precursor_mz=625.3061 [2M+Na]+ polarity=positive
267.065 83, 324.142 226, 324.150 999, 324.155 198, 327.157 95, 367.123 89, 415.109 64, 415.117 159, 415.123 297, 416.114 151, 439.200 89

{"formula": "C17H20FN3O", "instrument": "Bruker timsTOF Pro 2", "collision_energy": "20 eV", "ccs": "241.8"}
